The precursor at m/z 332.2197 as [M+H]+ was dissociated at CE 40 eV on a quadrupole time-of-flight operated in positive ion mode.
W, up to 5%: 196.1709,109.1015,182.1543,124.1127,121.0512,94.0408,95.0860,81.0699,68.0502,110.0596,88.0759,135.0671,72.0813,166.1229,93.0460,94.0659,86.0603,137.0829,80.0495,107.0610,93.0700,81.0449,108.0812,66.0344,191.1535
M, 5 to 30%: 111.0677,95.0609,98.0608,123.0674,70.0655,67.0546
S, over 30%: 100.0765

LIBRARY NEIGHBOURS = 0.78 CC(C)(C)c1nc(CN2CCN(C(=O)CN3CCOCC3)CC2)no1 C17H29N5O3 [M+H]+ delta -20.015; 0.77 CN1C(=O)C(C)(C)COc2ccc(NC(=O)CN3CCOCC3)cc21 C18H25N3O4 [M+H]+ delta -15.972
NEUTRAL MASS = 331.2121
FORMULA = C16H25N7O
DIAGNOSTIC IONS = 100.0765 = methylene-morpholinium
RDBE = 8
GROUPS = tertiary amine; morpholine
SMILES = c1cc2nnnn2nc1NCC1(CN2CCOCC2)CCCCC1
NAME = N-({1-[(morpholin-4-yl)methyl]cyclohexyl}methyl)-[1,2,3,4]tetrazolo[1,5-b]pyridazin-6-amine
